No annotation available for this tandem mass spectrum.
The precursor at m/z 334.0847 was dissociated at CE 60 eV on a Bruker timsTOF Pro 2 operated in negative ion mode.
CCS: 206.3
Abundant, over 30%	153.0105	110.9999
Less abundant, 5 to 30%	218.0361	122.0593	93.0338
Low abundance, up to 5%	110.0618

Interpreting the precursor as [M-H]- gives M = 334.0847 + 1.0073, i.e. 335.0920 Da.
Mass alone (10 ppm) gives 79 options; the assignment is C17H18ClNO4, error -1.4 ppm, RDBE 9.
Subformula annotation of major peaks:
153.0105 C8H6ClO-, loss of C9H11NO3
122.0593 C7H8NO-, loss of C10H9ClO3
110.9999 C6H4Cl-, loss of C11H13NO4
110.0618 C6H8NO-, loss of C11H9ClO3
93.0338 C6H5O-, loss of C11H12ClNO3
On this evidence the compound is 5-{1-[(2R)-2-(4-chlorophenyl)morpholin-4-yl]ethyl}furan-2-carboxylic acid (C17H18ClNO4), SMILES CC(c1ccc(C(=O)O)o1)N1CCOC(c2ccc(Cl)cc2)C1.
